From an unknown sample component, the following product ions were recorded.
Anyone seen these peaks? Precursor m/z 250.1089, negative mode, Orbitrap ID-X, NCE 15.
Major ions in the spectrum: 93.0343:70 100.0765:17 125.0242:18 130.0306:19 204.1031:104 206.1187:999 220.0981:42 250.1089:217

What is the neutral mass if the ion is [M-H]-? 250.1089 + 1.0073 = 251.1162 Da.
The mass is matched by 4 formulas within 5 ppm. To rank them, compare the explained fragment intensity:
C13H17NO4 +1.7 ppm, 98%
C11H19F2NOS +2.5 ppm, 12%
C10H18FNO5 -2.9 ppm, 1%
C14H13N5 -3.7 ppm, 0%
Only C13H17NO4 explains m/z 206.1187, assigning it to C12H16NO2-; C11H19F2NOS does not.
Record: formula C13H17NO4; mass accuracy +1.7 ppm; RDBE 6; chosen by fragment support.
Can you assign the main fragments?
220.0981 C12H14NO3-, loss of formaldehyde (CH2O)
206.1187 C12H16NO2-, loss of carbon dioxide (CO2)
204.1031 C12H14NO2-, loss of formic acid (or H2O + CO) (CH2O2)
93.0343 C6H5O-, loss of C7H11NO3
Which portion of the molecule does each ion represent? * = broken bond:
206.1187 *C(NC(=O)C(C)(C)C)c1ccc(O)cc1
204.1031 *C(NC(=O)C(C)(C)C)c1ccc(O)cc1
93.0343 *c1ccc(O)cc1
Assigned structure CC(C)(C)C(=O)NC(C(=O)O)c1ccc(O)cc1; molecular formula C13H17NO4.
